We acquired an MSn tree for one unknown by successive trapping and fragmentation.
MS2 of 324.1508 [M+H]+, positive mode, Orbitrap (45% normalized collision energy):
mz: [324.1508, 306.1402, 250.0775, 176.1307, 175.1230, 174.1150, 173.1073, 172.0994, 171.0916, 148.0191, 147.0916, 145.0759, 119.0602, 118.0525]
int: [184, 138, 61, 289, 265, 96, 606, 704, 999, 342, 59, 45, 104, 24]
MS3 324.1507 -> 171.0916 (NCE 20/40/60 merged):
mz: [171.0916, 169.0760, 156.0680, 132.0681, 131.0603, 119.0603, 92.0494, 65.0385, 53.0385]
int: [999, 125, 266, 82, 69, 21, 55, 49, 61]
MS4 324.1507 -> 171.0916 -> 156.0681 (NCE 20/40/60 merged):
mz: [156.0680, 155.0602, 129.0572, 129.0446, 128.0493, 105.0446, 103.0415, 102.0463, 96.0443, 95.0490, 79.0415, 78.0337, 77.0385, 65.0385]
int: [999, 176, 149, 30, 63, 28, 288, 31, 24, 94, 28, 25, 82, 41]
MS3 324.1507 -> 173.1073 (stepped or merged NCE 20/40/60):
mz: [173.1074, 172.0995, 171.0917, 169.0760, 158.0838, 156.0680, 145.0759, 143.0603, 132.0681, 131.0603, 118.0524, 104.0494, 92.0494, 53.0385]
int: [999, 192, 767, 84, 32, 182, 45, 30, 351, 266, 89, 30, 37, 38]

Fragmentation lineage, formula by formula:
C19H19FN3O+ -(C8H8FNO)-> C11H11N2+ -(CH3)-> C10H8N2+
C19H19FN3O+ -(C8H6FNO)-> C11H13N2+
FORMULA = C19H18FN3O
SMILES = N#Cc1ccc(C(=O)Nc2ccccc2N2CCCCC2)c(F)c1
NAME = 4-cyano-2-fluoro-N-(2-piperidin-1-ylphenyl)benzamide
